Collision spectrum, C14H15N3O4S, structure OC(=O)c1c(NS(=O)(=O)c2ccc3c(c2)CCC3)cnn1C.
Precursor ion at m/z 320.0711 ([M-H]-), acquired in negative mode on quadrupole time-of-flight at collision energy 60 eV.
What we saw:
m_z = np.array([63.963, 117.071, 131.051, 133.066, 181.033])
i = np.array([158, 589, 21, 159, 1000])
Collision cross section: 168.1
